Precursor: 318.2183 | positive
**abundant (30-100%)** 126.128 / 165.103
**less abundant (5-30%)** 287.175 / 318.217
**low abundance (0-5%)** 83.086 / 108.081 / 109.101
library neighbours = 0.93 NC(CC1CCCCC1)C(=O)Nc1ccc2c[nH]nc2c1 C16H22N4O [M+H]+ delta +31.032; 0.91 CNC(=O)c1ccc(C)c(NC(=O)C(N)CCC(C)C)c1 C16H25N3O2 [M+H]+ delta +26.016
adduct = [M+H]+
formula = C18H27N3O2
smiles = C1CCC(CC(N)C(=O)Nc2cc(C(=O)NC)ccc2C)CC1
instrument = Bruker timsTOF Pro 2
collision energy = 20 eV
ccs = 180.1
